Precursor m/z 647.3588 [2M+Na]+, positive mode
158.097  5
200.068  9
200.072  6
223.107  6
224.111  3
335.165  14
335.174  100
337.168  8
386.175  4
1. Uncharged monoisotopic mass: 312.1838
2. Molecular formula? C19H24N2O2
3. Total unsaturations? 9
4. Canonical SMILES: COCc1ccccc1CNC(=O)N(C)Cc1ccccc1C
5. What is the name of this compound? 3-{[2-(methoxymethyl)phenyl]methyl}-1-methyl-1-[(2-methylphenyl)methyl]urea
6. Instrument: Bruker timsTOF Pro 2
7. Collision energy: 60 eV
8. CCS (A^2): 246.3
